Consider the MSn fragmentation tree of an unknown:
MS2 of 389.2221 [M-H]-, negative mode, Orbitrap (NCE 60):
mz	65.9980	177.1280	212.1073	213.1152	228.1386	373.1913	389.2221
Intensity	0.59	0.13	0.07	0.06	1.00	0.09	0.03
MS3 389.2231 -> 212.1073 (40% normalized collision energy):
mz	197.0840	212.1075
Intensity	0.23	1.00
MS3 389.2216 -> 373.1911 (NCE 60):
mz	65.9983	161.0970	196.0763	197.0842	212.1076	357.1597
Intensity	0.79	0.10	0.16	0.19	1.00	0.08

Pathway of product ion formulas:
C25H29N2O2- -(C11H15NO)-> C14H14NO-
C25H29N2O2- -(CH4)-> C24H25N2O2-
FORMULA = C25H30N2O2
CLASS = Cinnamic acids and derivatives / Hydroxycinnamic acids and derivatives
SMILES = CC(C)c1cc(C=C(C#N)C(=O)NCCCc2ccccc2)cc(C(C)C)c1O
